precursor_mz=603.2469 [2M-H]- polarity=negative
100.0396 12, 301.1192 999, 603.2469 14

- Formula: C16H18N2O4
- Molecular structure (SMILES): O=C(Cc1ccc(N2CCCC2=O)cc1)NC1(C(=O)O)CC1
- Instrument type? Bruker timsTOF Pro 2
- CE: 20 eV
- CCS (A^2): 232.8
